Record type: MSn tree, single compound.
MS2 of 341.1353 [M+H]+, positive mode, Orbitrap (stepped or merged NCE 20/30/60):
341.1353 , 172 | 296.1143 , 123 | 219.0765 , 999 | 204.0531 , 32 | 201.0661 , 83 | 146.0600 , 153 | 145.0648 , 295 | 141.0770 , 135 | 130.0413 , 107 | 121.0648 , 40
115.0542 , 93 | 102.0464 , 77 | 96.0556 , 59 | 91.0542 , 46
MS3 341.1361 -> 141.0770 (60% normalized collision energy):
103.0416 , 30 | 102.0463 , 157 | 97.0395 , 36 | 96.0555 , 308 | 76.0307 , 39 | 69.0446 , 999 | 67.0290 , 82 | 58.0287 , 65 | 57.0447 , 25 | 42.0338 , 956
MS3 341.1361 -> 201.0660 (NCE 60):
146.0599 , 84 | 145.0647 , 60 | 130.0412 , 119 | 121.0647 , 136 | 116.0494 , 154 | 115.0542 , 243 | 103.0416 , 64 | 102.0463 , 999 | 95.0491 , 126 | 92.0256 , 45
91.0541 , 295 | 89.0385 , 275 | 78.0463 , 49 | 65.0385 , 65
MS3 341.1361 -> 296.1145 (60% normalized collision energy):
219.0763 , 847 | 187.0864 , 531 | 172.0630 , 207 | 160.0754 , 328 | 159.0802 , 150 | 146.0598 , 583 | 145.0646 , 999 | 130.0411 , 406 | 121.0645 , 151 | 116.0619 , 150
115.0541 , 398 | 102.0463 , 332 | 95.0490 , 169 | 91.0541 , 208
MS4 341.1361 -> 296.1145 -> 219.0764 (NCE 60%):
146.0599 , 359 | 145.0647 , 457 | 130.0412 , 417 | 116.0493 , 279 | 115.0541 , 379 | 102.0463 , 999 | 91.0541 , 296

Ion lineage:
C16H17N6O3+ -(C11H8N2O2)-> C5H9N4O+
C16H17N6O3+ -(C5H8N4O)-> C11H9N2O2+
C16H17N6O3+ -(CH3NO)-> C15H14N5O2+ -(C6H5)-> C9H9N5O2+
Question: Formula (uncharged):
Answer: C16H16N6O3
Question: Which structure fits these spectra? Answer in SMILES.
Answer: COc1cccc(-c2cc(C(=O)Nc3cnn(CC(N)=O)c3)[nH]n2)c1
